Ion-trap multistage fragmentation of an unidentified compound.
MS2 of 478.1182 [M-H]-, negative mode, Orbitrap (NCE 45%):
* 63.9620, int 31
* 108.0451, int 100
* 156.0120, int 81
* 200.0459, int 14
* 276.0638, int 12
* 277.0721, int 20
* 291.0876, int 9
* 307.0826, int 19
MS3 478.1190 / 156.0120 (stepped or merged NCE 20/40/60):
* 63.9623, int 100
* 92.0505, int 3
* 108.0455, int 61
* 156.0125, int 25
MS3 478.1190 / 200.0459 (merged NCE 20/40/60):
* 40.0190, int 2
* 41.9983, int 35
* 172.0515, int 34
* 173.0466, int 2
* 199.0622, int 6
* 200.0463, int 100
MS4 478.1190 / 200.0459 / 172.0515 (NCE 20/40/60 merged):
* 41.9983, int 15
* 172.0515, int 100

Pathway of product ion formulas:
C23H20N5O5S-, minus C17H14N4O3 gives C6H6NO2S-
formula: C23H21N5O5S
class: Organoheterocyclic compounds > Diazines > Pyrimidines and pyrimidine derivatives
smiles: COc1ccccc1Oc1c(NS(=O)(=O)c2ccc(C)cn2)nc(-c2ccncc2)nc1OC
name: Avosentan
